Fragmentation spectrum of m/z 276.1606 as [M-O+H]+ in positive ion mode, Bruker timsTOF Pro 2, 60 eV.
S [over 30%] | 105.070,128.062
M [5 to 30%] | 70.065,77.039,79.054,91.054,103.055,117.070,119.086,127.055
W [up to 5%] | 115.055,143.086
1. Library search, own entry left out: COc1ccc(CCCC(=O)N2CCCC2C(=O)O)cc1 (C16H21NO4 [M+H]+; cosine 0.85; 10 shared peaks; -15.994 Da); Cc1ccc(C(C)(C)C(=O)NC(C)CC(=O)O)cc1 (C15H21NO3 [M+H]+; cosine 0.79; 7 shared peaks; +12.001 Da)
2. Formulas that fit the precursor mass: C16H21NO4 (+4.1 ppm), C14H18FN5O (-4.5 ppm), C11H22ClN5O2 (+7.0 ppm); 17 CHNOPSFCl formulas within 10 ppm
3. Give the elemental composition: C16H21NO4
4. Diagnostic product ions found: 91.054 = benzyl/tropylium; 77.039 = phenyl
5. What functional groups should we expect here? carboxylic acid, amide, benzene ring, morpholine
6. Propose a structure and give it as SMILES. Cc1ccc(CCCC(=O)N2CCOCC2C(=O)O)cc1
7. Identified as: 4-[4-(4-methylphenyl)butanoyl]morpholine-3-carboxylic acid
